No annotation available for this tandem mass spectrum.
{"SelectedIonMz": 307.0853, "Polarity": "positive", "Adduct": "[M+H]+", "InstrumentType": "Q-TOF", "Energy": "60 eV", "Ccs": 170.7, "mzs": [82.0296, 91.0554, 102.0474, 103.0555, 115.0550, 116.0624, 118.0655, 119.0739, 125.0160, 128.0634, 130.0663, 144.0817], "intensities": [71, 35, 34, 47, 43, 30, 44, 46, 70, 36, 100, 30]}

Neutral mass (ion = [M+H]+): 307.0853 - 1.0073 = 306.0780 Da.
Elemental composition C15H15ClN2O3 (+3.0 ppm, RDBE 9), picked from 66 formulas within 10 ppm.
Major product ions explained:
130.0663 C9H8N+, loss of C6H8ClNO3
125.0160 C7H6Cl+, loss of C8H10N2O3; chlorobenzyl
119.0739 C8H9N+, loss of C7H7ClNO3
103.0555 C8H7+, loss of C7H9ClN2O3
82.0296 C4H4NO+, loss of C11H12ClNO2
The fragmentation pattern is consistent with O=C(Cc1ccon1)N1CCOC(c2cccc(Cl)c2)C1, formula C15H15ClN2O3.
